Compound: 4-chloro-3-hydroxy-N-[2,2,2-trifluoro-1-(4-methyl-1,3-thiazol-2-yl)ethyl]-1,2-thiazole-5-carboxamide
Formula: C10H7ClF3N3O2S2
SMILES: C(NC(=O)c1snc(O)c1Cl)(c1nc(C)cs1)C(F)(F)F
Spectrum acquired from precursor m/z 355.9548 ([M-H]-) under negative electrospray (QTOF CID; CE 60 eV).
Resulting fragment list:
70.9953 42
73.9698 14
81.9748 11
90.9406 100
116.0495 26
139.9975 45
158.9421 29
160.0038 15
167.9828 11
183.0028 9
208.9690 32
209.9543 18
